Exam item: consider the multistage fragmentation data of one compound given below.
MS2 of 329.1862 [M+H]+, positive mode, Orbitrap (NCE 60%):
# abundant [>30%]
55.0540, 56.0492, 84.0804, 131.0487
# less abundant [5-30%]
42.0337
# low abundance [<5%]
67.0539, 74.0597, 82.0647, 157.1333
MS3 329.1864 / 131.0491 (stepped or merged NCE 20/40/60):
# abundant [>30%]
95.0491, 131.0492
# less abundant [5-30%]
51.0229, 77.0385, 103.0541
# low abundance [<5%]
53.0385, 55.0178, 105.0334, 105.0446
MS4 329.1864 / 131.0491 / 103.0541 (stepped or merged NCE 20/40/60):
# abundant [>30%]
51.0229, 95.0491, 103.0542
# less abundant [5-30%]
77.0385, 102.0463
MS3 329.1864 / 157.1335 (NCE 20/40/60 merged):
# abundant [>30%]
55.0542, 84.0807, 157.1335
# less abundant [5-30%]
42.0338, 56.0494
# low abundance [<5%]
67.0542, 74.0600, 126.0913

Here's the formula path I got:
C19H25N2O3+, minus C10H18N2O2 gives C9H7O+, minus CO gives C8H7+
C19H25N2O3+, minus C11H8O2 gives C8H17N2O+
Chemical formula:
C19H24N2O3
Best-matching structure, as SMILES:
CC(=O)N(C)C1CCN(C(=O)CCc2cc3ccccc3o2)CC1
